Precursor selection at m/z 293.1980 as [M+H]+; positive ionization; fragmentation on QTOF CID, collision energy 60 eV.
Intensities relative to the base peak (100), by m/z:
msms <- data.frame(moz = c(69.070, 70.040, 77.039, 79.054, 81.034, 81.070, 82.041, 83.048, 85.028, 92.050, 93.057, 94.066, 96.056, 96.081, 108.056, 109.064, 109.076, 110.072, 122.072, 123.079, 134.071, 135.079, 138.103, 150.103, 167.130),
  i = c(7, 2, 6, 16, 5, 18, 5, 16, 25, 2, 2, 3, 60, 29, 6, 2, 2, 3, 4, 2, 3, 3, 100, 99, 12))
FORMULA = C15H24N4O2
SMILES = O=C(CCC1CCCO1)NCc1nnc2n1CCCCC2
